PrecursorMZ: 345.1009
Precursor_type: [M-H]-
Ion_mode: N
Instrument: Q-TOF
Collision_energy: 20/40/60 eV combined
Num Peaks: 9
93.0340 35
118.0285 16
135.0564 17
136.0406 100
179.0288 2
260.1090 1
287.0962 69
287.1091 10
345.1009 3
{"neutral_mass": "346.1084", "precursor_ion": "C18H18ClN2O3-", "fragments": "136.0406 C7H6NO2-; 118.0285 C7H4NO-; 93.0340 C6H5O-", "formula": "C18H19ClN2O3", "rdbe": "10", "smiles": "NC(=O)c1ccc(OCC(=O)NCCCc2ccc(Cl)cc2)cc1"}
